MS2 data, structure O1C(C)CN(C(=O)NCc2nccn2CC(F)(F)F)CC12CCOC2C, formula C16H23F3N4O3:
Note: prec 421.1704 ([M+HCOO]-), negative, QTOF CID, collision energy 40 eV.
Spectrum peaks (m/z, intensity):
91.0306,0.02|92.0256,0.09|118.0416,0.79|136.0319,0.03|138.0476,1.00|335.1530,0.68
